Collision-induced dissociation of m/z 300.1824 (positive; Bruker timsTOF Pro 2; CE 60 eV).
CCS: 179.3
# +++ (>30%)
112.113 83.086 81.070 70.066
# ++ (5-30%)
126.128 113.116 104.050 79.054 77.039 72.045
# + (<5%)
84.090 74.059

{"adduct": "[M+H]+", "formula": "C16H21N5O", "smiles": "C1CCCCC1N(C)C(=O)Cn1nnc(-c2ccccc2)n1"}
